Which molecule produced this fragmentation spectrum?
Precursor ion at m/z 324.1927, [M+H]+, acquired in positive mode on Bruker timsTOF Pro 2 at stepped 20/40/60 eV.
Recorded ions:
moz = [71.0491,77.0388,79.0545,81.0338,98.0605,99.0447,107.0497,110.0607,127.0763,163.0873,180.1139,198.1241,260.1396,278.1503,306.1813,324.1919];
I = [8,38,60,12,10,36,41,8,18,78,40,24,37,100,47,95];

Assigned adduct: [M+H]+. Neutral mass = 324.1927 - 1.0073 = 323.1854 Da.
10 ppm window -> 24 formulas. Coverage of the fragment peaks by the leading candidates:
C16H25N3O4 +2.8 ppm, 93%
C14H22FN7O -4.8 ppm, 74%
C15H28F2NO2P +8.8 ppm, 72%
The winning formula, C16H25N3O4, shows a +2.8 ppm deviation and RDBE 6.
Going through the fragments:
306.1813 C16H24N3O3+, loss of water (H2O)
278.1503 C14H20N3O3+, loss of ethanol (C2H6O)
260.1396 C14H18N3O2+, loss of C2H8O2
180.1139 C9H14N3O+, loss of C7H12O3
163.0873 C9H11N2O+, loss of C7H15NO3
107.0497 C7H7O+, loss of C9H19N3O3
99.0447 C5H7O2+, loss of C11H19N3O2
79.0545 C6H7+, loss of C10H19N3O4
77.0388 C6H5+, loss of C10H21N3O4
Substructure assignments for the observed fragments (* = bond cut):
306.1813 *C1CC(c2nc(C)no2)CC1CNC(=O)C1CC(OCC)C1
278.1503 *C1CC(C(=O)NCC2CC(c3nc(C)no3)CC2O)C1
260.1396 *C1CC(C(=O)NCC2CC(c3nc(C)no3)CC2*)C1
180.1139 *NCC1CC(c2nc(C)no2)CC1*
Candidate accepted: C(NC(=O)C1CC(OCC)C1)C1CC(c2nc(C)no2)CC1O, C16H25N3O4.
